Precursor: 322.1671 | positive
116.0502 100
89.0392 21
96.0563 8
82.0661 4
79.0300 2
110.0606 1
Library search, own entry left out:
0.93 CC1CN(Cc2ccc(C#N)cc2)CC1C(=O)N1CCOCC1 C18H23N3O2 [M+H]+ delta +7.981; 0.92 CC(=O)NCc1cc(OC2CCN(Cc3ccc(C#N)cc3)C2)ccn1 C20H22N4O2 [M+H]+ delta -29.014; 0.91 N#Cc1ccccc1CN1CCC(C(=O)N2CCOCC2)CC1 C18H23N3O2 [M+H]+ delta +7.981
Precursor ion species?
[M+H]+
Possible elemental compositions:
C18H19N5O (+2.7 ppm), C14H24FNO6 (+3.3 ppm), C14H27NO5S (-3.6 ppm), C16H29Cl2NO (-8.7 ppm); 25 CHNOPSFCl formulas within 10 ppm
What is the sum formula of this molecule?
C18H19N5O
Inferred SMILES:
C(#N)c1cccc(CN2CCC(C(=O)Nc3ncccn3)CC2)c1
MS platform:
Bruker timsTOF Pro 2
CE:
60 eV
Collision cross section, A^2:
181.5
